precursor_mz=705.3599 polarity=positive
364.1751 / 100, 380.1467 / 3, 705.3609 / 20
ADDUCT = [2M+Na]+
FORMULA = C18H23N5O2
FRAGMENTS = 364.1751 C18H23N5NaO2+
INSTRUMENT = Bruker timsTOF Pro 2
COLLISION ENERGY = 20 eV
CCS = 246.5
